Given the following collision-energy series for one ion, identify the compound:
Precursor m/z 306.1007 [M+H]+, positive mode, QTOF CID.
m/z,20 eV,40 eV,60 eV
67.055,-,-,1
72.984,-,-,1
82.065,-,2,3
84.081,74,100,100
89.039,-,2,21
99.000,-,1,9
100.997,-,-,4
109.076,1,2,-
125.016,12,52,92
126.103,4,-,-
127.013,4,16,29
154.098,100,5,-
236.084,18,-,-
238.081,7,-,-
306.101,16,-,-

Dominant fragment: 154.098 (C7H12N3O+) at low energy, 84.081 (C5H10N+) at high energy.
Fragments	236.084 C13H15ClNO+; 154.098 C7H12N3O+; 125.016 C7H6Cl+; 89.039 C7H5+; 84.081 C5H10N+
Formula	C15H16ClN3O2
Name	2-(3-chlorophenyl)-1-[2-(1,2,4-oxadiazol-3-yl)piperidin-1-yl]ethan-1-one
Smiles	O=C(Cc1cccc(Cl)c1)N1CCCCC1c1ncon1
